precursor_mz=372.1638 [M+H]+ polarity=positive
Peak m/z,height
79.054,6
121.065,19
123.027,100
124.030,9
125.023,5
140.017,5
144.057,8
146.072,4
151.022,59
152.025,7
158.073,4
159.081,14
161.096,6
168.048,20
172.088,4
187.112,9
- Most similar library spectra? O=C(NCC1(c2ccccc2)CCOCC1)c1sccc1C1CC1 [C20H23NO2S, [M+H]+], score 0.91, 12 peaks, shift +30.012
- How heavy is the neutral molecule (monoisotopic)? 371.1555
- Which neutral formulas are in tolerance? C11H26N5O7P (-1.2 ppm), C21H25NO3S (+2.7 ppm), C16H29ClF2NO2P (-7.3 ppm); 71 CHNOPSFCl formulas within 10 ppm
- What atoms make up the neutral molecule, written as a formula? C21H25NO3S
- Fragmentation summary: 168.048 C8H10NOS+, 151.022 C8H7OS+, 123.027 C7H7S+
- Give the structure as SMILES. COc1ccc(C2(CNC(=O)c3sccc3C3CC3)CCOCC2)cc1
- MS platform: Bruker timsTOF Pro 2
- Energy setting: 40 eV
- CCS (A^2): 187.9
